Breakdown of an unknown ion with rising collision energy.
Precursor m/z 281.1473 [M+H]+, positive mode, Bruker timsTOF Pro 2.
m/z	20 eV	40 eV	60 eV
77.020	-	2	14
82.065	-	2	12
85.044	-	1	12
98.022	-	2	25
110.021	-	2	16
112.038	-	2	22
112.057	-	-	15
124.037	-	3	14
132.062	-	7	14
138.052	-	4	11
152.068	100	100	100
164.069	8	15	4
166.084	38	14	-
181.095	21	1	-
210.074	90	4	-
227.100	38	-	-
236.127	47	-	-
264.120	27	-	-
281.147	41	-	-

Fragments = 264.120 C12H17F3NO2+, 236.127 C11H17F3NO+, 227.100 C8H14F3N2O2+, 210.074 C8H11F3NO2+, 181.095 C7H12F3N2+, 166.084 C7H11F3N+, 164.069 C7H9F3N+, 152.068 C6H9F3N+
Formula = C12H19F3N2O2
Smiles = NC1CCC(C(F)(F)F)N(C(=O)COCC2CC2)C1
